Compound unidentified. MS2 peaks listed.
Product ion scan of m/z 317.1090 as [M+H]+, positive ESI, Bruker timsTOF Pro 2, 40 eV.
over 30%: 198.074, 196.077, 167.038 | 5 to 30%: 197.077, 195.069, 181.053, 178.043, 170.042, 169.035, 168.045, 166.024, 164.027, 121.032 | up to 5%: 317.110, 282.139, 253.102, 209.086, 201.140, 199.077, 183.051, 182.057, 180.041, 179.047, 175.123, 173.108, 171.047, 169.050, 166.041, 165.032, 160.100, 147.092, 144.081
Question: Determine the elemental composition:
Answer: C14H21ClN2O2S
Question: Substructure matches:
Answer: aniline nitrogen, benzene ring, aryl chloride
Question: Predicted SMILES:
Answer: CN1CCCN(CCCS(C)(=O)=O)c2cc(Cl)ccc21
